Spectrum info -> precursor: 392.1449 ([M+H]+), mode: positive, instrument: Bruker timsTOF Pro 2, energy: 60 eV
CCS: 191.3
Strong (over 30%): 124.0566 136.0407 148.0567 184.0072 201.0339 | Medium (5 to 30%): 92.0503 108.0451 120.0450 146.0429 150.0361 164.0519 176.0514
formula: C19H22FN3O3S
smiles: Cc1[nH]c(C(=O)N2CC3(CCCC3)c3cccc(F)c32)c(C)c1S(N)(=O)=O
